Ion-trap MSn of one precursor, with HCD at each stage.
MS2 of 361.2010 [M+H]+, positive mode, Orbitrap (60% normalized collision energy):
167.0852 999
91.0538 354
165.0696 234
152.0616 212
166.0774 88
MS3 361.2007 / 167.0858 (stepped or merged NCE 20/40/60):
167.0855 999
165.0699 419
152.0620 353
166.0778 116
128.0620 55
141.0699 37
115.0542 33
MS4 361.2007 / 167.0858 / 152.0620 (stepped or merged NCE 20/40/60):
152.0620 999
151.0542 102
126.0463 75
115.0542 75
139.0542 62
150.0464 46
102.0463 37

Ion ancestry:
C22H25N4O+, minus C9H14N4O gives C13H11+, minus CH3 gives C12H8+
1. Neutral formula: C22H24N4O
2. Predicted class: Diphenylmethanes
3. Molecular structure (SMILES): O=C(NCCc1cnc[nH]1)C1CN(C(c2ccccc2)c2ccccc2)C1
